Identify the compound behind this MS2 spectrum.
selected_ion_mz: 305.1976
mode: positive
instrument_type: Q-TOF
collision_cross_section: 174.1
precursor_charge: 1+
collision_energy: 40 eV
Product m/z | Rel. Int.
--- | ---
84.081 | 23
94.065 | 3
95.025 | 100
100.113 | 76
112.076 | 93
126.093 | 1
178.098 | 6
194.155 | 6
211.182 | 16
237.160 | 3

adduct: [M+H]+
neutral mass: 304.1899
precursor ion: C16H25N4O2+
fragments: 112.076 C6H10NO+; 100.113 C6H14N+; 95.025 C4H3N2O+
formula: C16H24N4O2
rdbe: 7
smiles: C1(C)CCN(C(=O)C2CCN(C(=O)c3cn[nH]c3)CC2)CC1
